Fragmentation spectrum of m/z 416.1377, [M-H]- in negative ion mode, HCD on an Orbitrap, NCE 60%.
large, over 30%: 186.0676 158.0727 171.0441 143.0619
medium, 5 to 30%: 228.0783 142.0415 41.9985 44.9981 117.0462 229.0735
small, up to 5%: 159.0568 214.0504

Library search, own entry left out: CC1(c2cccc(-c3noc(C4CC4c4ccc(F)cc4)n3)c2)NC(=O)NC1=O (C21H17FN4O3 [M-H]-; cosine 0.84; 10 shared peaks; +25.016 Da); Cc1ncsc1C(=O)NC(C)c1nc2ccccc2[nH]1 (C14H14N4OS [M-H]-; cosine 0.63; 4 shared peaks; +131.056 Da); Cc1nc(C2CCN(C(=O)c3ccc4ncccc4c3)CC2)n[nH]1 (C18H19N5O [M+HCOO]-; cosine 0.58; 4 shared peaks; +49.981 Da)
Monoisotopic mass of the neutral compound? 417.1437
What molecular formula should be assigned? C22H19N5O4
What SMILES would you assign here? CC1(c2cccc(-c3noc(CN4CCc5ccccc5C4=O)n3)c2)NC(=O)NC1=O
